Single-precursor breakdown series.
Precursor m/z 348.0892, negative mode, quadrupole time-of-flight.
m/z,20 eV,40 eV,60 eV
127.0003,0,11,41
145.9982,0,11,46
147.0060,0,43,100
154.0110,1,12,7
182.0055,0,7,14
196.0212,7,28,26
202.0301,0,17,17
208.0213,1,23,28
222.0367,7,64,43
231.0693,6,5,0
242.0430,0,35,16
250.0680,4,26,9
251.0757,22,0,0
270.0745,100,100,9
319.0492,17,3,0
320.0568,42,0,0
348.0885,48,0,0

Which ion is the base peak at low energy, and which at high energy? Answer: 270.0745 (C13H11F3NO2-) and 147.0060 (C6H2F3O-), respectively.
1. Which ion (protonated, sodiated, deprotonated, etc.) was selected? [M-H]-
2. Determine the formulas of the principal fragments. 320.0568 C13H13F3NO3S-, 319.0492 C13H12F3NO3S-, 270.0745 C13H11F3NO2-, 250.0680 C13H10F2NO2-, 242.0430 C11H7F3NO2-, 222.0367 C11H6F2NO2-, 208.0213 C10H4F2NO2-, 196.0212 C9H4F2NO2-
3. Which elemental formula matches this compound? C15H18F3NO3S
4. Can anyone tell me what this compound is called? N-[2-(ethanesulfinyl)cyclohexyl]-2,4,5-trifluoro-3-hydroxybenzamide
5. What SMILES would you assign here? CCS(=O)C1CCCCC1NC(=O)c1cc(F)c(F)c(O)c1F
